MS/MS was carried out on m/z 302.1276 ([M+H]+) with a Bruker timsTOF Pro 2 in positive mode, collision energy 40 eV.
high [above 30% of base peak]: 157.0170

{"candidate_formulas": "C9H21FN3O5P (+0.1 ppm), C13H20ClN3O3 (+3.3 ppm), C11H24FNO3S2 (+7.2 ppm); 32 CHNOPSFCl formulas within 10 ppm", "formula": "C13H20ClN3O3", "fragments": "157.0170 C6H6ClN2O+", "smiles": "CCC(CC)(CNC(=O)c1nn(C)c(C)c1Cl)C(=O)O"}
